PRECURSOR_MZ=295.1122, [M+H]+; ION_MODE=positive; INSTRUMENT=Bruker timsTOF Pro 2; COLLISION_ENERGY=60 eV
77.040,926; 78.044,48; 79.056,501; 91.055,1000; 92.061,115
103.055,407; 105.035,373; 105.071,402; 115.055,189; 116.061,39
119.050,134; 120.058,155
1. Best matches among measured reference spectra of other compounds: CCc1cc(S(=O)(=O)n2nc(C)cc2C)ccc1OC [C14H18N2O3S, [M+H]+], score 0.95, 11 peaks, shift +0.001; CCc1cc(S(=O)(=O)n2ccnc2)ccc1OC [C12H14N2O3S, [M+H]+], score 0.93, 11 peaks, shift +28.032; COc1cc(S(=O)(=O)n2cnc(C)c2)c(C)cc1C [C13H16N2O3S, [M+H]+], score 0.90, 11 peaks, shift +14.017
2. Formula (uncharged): C14H18N2O3S
3. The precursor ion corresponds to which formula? C14H19N2O3S+
4. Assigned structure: COc1ccc(S(=O)(=O)n2nc(C)cc2C)c(C)c1C
